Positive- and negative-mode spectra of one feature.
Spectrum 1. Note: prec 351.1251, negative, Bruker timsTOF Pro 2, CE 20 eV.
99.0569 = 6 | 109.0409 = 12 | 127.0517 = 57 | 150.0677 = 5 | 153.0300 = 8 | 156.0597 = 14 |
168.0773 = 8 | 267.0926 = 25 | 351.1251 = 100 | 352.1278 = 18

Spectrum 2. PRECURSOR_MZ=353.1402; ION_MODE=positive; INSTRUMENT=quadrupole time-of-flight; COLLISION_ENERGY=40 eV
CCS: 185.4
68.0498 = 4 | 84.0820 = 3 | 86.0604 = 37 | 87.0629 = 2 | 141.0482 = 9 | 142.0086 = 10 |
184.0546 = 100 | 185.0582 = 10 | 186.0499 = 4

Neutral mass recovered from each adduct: 352.1324 from 351.1251 as [M-H]-; 352.1329 from 353.1402 as [M+H]+.
Formula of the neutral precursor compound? C14H20N6O3S
Assign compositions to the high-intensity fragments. from the [M-H]- precursor, 267.0926 C11H15N4O2S-; 168.0773 C7H10N3O2-; 156.0597 C6H10N3S-; 127.0517 C5H7N2O2-; 109.0409 C5H5N2O-
Molecular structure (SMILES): Cc1noc(C2CC(O)CN2C(=O)Nc2nnc(CC(C)C)s2)n1
